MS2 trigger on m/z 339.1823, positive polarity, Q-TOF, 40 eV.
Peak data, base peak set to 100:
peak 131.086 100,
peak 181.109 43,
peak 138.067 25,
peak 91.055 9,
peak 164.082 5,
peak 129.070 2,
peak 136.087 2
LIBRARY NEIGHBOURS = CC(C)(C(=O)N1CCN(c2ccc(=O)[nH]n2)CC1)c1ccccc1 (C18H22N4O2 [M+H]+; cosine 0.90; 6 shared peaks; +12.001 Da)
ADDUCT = [M+H]+
FORMULA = C19H22N4O2
FRAGMENTS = 181.109 C8H13N4O+, 138.067 C6H8N3O+, 131.086 C10H11+
DIAGNOSTIC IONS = 91.055 = benzyl/tropylium
SMILES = O=C(C1CCCc2ccccc21)N1CCN(c2ccc(=O)[nH]n2)CC1
